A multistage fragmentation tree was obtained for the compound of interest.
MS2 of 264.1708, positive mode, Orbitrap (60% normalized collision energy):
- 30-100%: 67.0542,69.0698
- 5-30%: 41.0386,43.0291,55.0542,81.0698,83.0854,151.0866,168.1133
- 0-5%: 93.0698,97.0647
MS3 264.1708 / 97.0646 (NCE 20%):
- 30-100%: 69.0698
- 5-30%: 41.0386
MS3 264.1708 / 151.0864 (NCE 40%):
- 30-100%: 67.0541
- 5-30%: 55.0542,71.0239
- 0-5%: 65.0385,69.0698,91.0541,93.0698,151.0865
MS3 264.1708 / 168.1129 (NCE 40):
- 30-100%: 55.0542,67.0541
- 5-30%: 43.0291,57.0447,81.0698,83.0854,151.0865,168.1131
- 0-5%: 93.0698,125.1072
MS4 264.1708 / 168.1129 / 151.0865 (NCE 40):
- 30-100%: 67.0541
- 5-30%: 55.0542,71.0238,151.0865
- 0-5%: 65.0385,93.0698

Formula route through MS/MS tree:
C14H22N3O2+, minus C8H13N3O gives C6H9O+
C14H22N3O2+, minus C6H11NO gives C8H11N2O+
C14H22N3O2+, minus C6H8O gives C8H14N3O+, minus H3N gives C8H11N2O+
How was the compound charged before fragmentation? [M+H]+. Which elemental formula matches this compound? C14H21N3O2. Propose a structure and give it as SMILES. O=C(Nc1nnc(CC2CCCC2)o1)C1CCCC1.
